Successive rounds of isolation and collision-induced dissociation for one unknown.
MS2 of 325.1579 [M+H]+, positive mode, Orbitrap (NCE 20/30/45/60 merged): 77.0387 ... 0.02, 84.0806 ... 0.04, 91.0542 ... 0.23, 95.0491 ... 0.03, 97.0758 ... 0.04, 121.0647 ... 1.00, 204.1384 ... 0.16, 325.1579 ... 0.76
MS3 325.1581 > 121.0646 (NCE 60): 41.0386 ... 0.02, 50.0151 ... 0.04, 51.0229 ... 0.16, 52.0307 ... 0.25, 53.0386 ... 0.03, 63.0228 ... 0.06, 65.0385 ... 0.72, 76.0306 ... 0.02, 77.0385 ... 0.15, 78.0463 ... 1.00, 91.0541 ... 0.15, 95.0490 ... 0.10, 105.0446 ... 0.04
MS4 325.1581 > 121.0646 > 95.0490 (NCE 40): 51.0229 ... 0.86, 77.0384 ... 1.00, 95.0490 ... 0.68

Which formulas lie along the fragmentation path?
C16H25N2O3S+ -(C8H16N2O2S)-> C8H9O+ -(C2H2)-> C6H7O+
Formula	C16H24N2O3S
Smiles	COc1cccc(CN2CCCC(NS(=O)(=O)C3CC3)C2)c1
